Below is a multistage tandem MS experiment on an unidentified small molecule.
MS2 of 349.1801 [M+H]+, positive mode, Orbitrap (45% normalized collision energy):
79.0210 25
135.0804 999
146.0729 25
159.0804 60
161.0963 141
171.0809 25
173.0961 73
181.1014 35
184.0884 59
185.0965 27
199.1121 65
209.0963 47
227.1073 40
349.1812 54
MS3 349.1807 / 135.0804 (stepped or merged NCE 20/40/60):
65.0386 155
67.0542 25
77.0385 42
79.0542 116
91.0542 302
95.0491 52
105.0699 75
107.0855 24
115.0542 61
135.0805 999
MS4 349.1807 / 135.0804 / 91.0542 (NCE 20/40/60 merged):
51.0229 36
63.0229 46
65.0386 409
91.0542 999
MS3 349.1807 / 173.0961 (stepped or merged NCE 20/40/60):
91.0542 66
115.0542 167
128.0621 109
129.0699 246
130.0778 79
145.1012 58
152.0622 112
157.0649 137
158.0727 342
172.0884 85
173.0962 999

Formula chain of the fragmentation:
C23H25O3+, minus C11H12O2 gives C12H13O+
From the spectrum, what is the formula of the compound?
C23H24O3
Proposed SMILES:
c1(C=C2CCC(=Cc3cc(C)c(O)c(C)c3)C2=O)cc(C)c(O)c(C)c1
Structure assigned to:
Pentagamavunon-1
